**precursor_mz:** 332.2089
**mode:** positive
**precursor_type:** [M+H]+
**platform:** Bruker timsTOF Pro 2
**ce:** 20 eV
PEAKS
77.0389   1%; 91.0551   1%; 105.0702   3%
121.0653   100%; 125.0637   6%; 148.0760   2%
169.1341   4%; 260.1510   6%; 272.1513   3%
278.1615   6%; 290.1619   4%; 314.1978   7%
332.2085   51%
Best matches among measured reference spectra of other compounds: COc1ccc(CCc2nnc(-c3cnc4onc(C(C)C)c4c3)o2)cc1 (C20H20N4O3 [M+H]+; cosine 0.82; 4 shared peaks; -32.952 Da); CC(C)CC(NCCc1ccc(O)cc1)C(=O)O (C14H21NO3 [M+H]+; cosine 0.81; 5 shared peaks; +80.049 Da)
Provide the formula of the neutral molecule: C17H25N5O2
What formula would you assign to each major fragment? 314.1978 C17H24N5O+; 290.1619 C14H20N5O2+; 278.1615 C13H20N5O2+; 260.1510 C13H18N5O+; 121.0653 C8H9O+
What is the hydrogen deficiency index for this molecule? 8
Structure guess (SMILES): C(O)c1cccc(Cn2nnnc2N2CC(CC)OC(CC)C2)c1
Identified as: (3-{[5-(2,6-diethylmorpholin-4-yl)-1H-1,2,3,4-tetrazol-1-yl]methyl}phenyl)methanol
